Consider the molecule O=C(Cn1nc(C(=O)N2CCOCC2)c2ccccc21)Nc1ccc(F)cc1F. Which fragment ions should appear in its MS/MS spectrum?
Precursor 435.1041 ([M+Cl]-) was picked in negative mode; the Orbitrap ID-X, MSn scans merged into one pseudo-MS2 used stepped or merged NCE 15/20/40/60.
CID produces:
mz,intensity,formula
65.003,4,C4HO-
65.998,2,C3NO-
88.019,3,C6H2N-
102.034,5,C7H4N-
116.014,7,C7H2NO-
117.045,4,C7H5N2-
129.045,8,C8H5N2-
136.020,100,C7H3FNO-
147.056,13,C8H7N2O-
154.010,3,C7H2F2NO-
157.040,3,C9H5N2O-
230.092,8,C12H12N3O2-
244.109,5,C13H14N3O2-
282.068,3,
379.121,34,C20H16FN4O3-
399.127,80,C20H17F2N4O3-
